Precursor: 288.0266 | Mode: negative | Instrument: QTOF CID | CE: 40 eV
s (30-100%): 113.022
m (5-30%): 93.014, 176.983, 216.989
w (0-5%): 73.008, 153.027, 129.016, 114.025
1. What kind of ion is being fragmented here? [M-H]-
2. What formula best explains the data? C10H9F2N3O3S
3. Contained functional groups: aniline nitrogen; sulfonamide; benzene ring; aryl fluoride
4. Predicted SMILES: CCc1nc(NS(=O)(=O)c2cc(F)cc(F)c2)no1
